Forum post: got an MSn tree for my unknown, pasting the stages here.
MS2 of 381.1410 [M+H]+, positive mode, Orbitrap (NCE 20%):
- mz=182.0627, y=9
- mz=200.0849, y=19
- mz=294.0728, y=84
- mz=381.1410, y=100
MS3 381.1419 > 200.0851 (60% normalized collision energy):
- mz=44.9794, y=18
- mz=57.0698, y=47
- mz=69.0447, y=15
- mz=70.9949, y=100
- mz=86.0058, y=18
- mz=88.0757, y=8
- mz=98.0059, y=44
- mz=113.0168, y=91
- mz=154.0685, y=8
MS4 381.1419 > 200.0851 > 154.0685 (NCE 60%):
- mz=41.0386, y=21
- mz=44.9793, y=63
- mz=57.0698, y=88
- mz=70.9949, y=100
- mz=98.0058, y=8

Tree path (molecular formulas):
C17H25N4O2S2+ -(C9H11NOS)-> C8H14N3OS+ -(H2N2O)-> C8H12NS+
Based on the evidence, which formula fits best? C17H24N4O2S2
Please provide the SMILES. CC(C)(C)c1nc(CC(=O)Nc2nc(CN3CCOCC3)cs2)cs1
